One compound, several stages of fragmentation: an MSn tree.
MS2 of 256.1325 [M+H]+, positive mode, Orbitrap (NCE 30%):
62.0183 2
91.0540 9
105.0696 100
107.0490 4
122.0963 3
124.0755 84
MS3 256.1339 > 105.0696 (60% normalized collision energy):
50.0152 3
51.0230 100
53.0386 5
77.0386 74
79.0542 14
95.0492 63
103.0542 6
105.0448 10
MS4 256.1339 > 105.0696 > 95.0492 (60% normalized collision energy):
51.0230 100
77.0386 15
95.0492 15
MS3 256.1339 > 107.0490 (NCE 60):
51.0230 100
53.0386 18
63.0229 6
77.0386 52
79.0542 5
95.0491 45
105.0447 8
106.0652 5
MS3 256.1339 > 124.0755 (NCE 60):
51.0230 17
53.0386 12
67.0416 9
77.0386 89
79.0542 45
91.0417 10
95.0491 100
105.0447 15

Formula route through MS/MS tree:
C16H18NO2+ -(C8H9NO2)-> C8H9+
C16H18NO2+ -(C9H11NO)-> C7H7O+
C16H18NO2+ -(C9H8O)-> C7H10NO+
FORMULA: C16H17NO2
SMILES: Cc1ccc(O)c(NC(=O)CCc2ccccc2)c1
NAME: N-(2-hydroxy-5-methylphenyl)-3-phenylpropanamide
